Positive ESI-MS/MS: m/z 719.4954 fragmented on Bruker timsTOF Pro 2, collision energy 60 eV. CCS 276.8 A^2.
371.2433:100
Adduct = [2M+Na]+
Formula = C19H32N4O2
